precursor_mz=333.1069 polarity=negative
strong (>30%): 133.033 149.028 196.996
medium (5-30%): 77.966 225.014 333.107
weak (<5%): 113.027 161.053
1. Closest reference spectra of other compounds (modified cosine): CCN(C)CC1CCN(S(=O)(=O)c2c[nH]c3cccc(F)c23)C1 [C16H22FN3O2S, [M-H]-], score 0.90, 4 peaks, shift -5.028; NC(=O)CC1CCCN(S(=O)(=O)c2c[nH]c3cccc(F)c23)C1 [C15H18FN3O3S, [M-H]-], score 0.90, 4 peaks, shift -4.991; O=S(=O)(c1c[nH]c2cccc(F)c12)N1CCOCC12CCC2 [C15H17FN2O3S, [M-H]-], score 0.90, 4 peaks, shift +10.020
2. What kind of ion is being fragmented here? [M-H]-
3. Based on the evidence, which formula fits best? C17H19FN2O2S
4. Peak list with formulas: 225.014 C9H6FN2O2S-; 196.996 C8H4FNO2S-; 77.966 NO2S-
5. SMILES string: O=S(=O)(c1c[nH]c2cccc(F)c12)N1CC2(CCC2)C1C1CC1
6. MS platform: Bruker timsTOF Pro 2
7. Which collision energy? 40 eV
8. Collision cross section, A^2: 170.7
